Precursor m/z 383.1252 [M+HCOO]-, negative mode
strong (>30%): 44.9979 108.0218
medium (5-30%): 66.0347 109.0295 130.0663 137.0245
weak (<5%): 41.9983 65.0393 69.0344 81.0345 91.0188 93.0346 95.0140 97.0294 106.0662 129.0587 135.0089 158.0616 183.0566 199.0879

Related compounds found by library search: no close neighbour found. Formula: C19H18N2O4. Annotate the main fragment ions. 137.0245 C7H5O3-; 109.0295 C6H5O2-; 108.0218 C6H4O2-; 66.0347 C4H4N-; 44.9979 CHO2-. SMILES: Cc1ccccc1NC(=O)NCC#CCOc1ccc2c(c1)OCO2. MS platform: Orbitrap ID-X. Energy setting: NCE 60%.
